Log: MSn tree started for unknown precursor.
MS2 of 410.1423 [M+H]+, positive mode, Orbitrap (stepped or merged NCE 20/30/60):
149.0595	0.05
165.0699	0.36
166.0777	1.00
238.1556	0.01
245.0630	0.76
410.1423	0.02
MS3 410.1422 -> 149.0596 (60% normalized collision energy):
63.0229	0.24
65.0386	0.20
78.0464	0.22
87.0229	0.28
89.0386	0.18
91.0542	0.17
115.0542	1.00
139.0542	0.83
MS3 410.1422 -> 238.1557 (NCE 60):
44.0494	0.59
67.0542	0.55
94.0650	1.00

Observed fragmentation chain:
C23H24NO4S+ -(C14H15NO2S)-> C9H9O2+
Molecular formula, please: C23H23NO4S
Structure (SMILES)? COc1ccc(C)cc1C(=O)NC(c1ccccc1)c1cccc(S(C)(=O)=O)c1
